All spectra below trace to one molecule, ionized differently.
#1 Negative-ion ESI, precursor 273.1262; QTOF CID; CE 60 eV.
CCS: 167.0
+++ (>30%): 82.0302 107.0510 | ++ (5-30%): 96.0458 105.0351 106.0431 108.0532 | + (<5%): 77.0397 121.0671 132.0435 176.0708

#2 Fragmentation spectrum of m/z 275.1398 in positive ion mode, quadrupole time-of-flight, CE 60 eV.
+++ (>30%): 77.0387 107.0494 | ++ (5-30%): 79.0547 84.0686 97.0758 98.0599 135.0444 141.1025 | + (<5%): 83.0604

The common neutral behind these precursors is 274.1335 from 273.1262 as [M-H]-; 274.1325 from 275.1398 as [M+H]+.
Which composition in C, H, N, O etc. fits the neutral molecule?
C15H18N2O3
Main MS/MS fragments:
from the [M+H]+ precursor, 135.0444 C8H7O2+; 107.0494 C7H7O+; 97.0758 C5H9N2+; 79.0547 C6H7+; 77.0387 C6H5+
Structural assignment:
Cc1ccc(O)c(C(=O)N2CCN3C(=O)CCC3C2)c1
